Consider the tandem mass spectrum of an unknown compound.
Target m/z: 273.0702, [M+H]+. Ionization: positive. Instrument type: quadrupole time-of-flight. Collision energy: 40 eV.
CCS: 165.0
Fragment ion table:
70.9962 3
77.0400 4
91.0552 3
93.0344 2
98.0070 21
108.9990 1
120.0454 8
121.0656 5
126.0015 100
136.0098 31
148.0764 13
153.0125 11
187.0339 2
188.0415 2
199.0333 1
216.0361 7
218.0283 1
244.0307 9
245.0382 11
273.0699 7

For [M+H]+ the neutral molecule weighs 273.0702 - 1.0073 = 272.0629.
Formula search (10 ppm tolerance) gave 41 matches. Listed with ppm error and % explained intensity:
C14H12N2O2S +3.6 ppm, 100%
C9H13ClN6S +6.7 ppm, 99%
C7H9FN8OS +9.3 ppm, 100%
Tie-break: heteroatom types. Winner C14H12N2O2S (+3.6 ppm, RDBE 10); runner-up C7H9FN8OS needs more element kinds.
Assigned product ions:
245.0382 C12H9N2O2S+, loss of ethylene (C2H4)
244.0307 C12H8N2O2S+, loss of C2H5
216.0361 C11H8N2OS+, loss of C3H5O
153.0125 C6H5N2OS+, loss of C8H8O
136.0098 C6H4N2S+, loss of C8H9O2
Match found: C14H12N2O2S / O(CC)c1ccc(Oc2ncnc3ccsc23)cc1
